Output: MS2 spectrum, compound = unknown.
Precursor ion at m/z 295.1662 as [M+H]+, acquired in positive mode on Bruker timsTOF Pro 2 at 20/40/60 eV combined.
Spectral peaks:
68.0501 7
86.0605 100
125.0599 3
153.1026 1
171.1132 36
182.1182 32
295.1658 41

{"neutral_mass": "294.1580", "formula": "C15H22N2O4", "rdbe": "6", "smiles": "CC(CNC(=O)C1CC(O)CN1)Oc1cccc(OC)c1"}
